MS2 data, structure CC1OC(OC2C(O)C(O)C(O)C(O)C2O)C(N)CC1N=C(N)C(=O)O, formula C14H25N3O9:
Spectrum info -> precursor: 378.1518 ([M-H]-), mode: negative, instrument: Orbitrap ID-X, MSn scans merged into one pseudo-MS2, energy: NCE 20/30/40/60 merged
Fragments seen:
378.1506	100
172.1085	78
161.0451	98
154.0983	49
110.0610	84
85.0293	51
73.0293	27
59.0136	38
